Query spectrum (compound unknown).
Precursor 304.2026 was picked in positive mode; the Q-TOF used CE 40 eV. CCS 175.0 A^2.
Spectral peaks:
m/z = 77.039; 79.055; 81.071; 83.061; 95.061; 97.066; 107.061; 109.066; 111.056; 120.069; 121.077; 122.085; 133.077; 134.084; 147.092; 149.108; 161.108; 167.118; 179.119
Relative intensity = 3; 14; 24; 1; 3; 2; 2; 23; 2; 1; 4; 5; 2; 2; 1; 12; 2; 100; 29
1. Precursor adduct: [M+H]+
2. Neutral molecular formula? C17H25N3O2
3. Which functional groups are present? amide; imidazole
4. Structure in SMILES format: CC(C(=O)NCC1CCCOC1c1nccn1C)=C1CCC1
